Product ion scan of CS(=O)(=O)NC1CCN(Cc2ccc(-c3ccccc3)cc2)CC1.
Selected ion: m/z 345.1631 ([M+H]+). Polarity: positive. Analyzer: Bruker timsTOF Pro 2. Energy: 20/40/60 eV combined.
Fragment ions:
125.0156	7
135.0446	5
152.0625	11	C12H8+
165.0703	13	C13H9+
167.0859	100	C13H11+
345.1631	11	C19H25N2O2S+
Ion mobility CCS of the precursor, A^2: 188.0
